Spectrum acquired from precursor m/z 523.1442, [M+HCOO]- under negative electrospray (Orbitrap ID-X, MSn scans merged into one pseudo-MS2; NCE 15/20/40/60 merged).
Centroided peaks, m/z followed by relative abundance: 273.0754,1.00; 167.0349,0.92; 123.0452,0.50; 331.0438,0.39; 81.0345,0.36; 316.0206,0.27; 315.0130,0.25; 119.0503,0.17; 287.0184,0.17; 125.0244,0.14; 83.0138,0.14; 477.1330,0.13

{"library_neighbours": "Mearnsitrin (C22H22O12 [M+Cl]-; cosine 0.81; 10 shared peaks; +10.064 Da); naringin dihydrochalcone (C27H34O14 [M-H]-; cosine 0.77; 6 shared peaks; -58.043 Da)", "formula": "C23H26O11", "class": "Flavonoids / Flavonoid glycosides", "np_class": "Shikimates and Phenylpropanoids / Flavonoids", "smiles": "CC(=O)OCC1OC(Oc2cc(O)cc(O)c2C(=O)CCc2ccc(O)cc2)C(O)C(O)C1O", "name": "1-[2-(6-O-Acetyl-beta-D-glucopyranosyloxy)-4,6-dihydroxyphenyl]-3-(4-hydroxyphenyl)-1-propanone"}
